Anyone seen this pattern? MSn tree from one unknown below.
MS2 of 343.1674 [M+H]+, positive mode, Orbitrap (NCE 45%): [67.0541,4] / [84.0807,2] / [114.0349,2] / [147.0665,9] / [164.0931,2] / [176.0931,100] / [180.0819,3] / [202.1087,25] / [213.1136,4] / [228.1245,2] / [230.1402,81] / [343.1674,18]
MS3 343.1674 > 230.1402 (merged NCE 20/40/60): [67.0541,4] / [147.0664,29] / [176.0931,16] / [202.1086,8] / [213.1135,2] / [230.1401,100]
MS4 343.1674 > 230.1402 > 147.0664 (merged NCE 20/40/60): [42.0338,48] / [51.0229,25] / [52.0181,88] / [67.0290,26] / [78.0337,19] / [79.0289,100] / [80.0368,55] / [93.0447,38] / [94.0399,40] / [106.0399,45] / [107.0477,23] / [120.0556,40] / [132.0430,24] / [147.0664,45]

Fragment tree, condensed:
C17H20FN6O+ -(C5H4FNO)-> C12H16N5+ -(C5H9N)-> C7H7N4+
Q: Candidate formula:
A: C17H19FN6O
Q: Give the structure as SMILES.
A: c1(OCC2CCN(c3nc(C)nc4c3cnn4C)C2)ccc(F)cn1
